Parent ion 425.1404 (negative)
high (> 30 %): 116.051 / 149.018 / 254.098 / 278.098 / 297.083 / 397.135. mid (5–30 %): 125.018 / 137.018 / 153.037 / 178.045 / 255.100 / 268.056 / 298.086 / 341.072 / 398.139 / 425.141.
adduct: [M-H]-
formula: C20H22N6O3S
fragments: 297.083 C15H13N4OS-, 149.018 C7H5N2S-, 125.018 C5H5N2S-
rdbe: 13
smiles: c1(C(=O)Nc2nc3c(s2)CN(C(=O)OC(C)(C)C)CC3)cn(-c2ccccc2)nn1
instrument: Bruker timsTOF Pro 2
collision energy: 20/40/60 eV combined
ccs: 221.2
